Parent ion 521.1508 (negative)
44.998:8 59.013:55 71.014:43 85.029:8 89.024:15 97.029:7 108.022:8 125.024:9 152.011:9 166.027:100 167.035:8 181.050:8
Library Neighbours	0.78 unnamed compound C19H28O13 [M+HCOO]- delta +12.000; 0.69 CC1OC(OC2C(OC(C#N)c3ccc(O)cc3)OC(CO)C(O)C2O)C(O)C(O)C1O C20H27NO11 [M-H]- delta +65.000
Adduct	[M+HCOO]-
Formula	C20H28O13
Fragments	166.027 C8H6O4-, 71.014 C3H3O2-, 59.013 C2H3O2-
Diagnostic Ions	59.013 = acetate or sugar cross-ring ion
Smiles	COC(=O)c1ccc(OC)cc1OC1OC(COC2OCC(O)C(O)C2O)C(O)C(O)C1O
Name	Primeverin
Instrument	Orbitrap ID-X
Collision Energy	NCE 60
